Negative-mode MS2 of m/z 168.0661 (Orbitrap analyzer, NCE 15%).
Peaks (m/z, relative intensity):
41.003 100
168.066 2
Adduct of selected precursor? [M-H]-. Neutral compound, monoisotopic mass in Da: 169.0739. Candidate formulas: C6H13F2NS (-1.8 ppm), C8H11NO3 (-3.1 ppm). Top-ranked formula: C8H11NO3. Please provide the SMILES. CCC(C)c1cc(C(=O)O)on1.
